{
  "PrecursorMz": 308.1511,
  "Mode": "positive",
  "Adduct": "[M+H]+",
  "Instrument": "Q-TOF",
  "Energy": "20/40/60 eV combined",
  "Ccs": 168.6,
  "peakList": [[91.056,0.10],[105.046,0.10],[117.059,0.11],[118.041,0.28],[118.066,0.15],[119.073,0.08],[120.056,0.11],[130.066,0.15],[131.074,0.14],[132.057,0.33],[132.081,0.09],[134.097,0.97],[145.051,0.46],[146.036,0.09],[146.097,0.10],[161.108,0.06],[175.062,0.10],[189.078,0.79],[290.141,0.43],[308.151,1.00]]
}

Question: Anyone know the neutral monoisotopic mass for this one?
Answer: 307.1433
Question: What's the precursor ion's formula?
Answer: C17H18N5O+
Question: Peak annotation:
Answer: 290.141 C17H16N5+; 189.078 C9H9N4O+; 145.051 C7H5N4+; 134.097 C9H12N+; 131.074 C9H9N+; 130.066 C9H8N+; 118.066 C8H8N+; 118.041 C6H4N3+
Question: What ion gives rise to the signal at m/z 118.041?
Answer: C6H4N3+
Question: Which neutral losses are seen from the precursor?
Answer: H2O (water) to 290.141
Question: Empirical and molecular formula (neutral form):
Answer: C17H17N5O
Question: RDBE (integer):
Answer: 12
Question: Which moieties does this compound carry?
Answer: amide, aniline nitrogen, benzene ring, imidazole
Question: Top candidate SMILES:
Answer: c1(C(=O)N2CCN(C)c3ccccc3C2)nccn2ccnc12
